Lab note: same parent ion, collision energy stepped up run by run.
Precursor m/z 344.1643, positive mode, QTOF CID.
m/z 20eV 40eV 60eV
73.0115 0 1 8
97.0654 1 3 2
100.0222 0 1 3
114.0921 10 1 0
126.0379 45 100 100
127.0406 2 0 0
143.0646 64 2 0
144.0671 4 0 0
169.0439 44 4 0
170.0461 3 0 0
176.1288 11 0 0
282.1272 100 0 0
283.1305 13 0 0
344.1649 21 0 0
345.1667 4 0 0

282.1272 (C13H20N3O2S+) rules the low-energy spectrum, and 126.0379 (C6H8NS+) rules the high-energy one.
{"adduct": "[M+H]+", "fragments": "282.1272 C13H20N3O2S+, 176.1288 C8H18NO3+, 169.0439 C7H9N2OS+, 143.0646 C6H11N2S+, 126.0379 C6H8NS+, 114.0921 C6H12NO+", "formula": "C15H25N3O4S", "smiles": "Cc1csc(C(C)NC(=O)NCC2(OCCO)CCOCC2)n1", "name": "1-{[4-(2-hydroxyethoxy)oxan-4-yl]methyl}-3-[1-(4-methyl-1,3-thiazol-2-yl)ethyl]urea"}
